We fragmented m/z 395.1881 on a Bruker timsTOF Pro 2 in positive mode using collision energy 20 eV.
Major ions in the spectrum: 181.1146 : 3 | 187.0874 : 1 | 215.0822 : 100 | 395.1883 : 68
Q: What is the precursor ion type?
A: [M+H]+
Q: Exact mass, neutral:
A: 394.1805
Q: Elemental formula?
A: C22H23FN4O2
Q: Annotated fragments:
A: 215.0822 C12H11N2O2+
Q: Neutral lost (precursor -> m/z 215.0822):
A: C10H13FN2
Q: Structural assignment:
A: N1(C(=O)CCCc2nnc(-c3ccccc3)o2)CCCN(C)c2ccc(F)cc21
